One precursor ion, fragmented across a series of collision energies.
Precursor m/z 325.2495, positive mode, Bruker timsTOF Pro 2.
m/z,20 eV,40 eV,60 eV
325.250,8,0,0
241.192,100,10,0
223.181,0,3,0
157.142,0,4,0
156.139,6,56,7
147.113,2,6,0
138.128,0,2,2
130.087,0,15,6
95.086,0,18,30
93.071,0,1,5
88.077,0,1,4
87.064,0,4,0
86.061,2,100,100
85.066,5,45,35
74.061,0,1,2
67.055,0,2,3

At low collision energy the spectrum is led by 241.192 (C13H25N2O2+); at high energy, 86.061 (C4H8NO+) takes over.
1. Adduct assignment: [M+H]+
2. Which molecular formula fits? C18H32N2O3
3. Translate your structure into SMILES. CC(=O)N1CCN(CCOC2CCCCO2)CC12CCCCC2
